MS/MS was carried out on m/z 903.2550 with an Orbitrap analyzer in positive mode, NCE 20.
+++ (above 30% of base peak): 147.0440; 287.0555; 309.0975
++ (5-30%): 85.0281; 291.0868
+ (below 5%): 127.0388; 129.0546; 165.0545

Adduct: [M+H]+
Neutral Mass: 902.2481
Precursor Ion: C42H47O22+
Formula: C42H46O22
Class: Flavonoids / Flavonoid glycosides
Np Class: Shikimates and Phenylpropanoids; Flavonoids
Groups: ester, phenol, alcohol, glycoside, benzene ring
Smiles: C1(O)C(O)C(CO)OC(Oc2cc(O)c3c(=O)c(OC4OC(CO)C(O)C(O)C4OC4OC(C)C(O)C(O)C4O)c(-c4ccc(O)cc4)oc3c2)C1OC(=O)C=Cc1ccc(O)cc1
Reported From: Allium ursinum
